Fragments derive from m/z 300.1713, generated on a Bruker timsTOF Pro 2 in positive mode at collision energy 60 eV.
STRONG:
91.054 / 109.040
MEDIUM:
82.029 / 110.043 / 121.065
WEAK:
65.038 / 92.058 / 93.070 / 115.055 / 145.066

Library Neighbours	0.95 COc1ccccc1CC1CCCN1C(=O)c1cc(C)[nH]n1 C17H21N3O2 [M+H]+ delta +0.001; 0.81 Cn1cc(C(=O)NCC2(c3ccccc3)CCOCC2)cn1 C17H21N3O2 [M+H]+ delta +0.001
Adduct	[M+H]+
Candidate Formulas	C8H23FN7O2P (+1.8 ppm), C17H21N3O2 (+2.2 ppm), C9H26ClN7S (-6.2 ppm), C13H27ClFNO3 (-7.8 ppm); 22 CHNOPSFCl formulas within 10 ppm
Formula	C17H21N3O2
Fragments	121.065 C8H9O+, 109.040 C5H5N2O+, 93.070 C7H9+, 91.054 C7H7+, 82.029 C4H4NO+
Groups	amide, methoxy, benzene ring, pyrrolidine, pyrazole
Name	4-{2-[(2-methoxyphenyl)methyl]pyrrolidine-1-carbonyl}-5-methyl-1H-pyrazole
Smiles	COc1ccccc1CC1CCCN1C(=O)c1cn[nH]c1C
